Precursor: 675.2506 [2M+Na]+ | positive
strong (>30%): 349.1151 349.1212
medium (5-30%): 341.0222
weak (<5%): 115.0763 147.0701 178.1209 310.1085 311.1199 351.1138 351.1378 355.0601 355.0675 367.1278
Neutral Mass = 326.1300
Formula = C15H22N2O4S
Smiles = CCN(CC1CCOC1)S(=O)(=O)c1ccc(C)c(C(N)=O)c1
Instrument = Bruker timsTOF Pro 2
Collision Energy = 40 eV
Ccs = 241.4
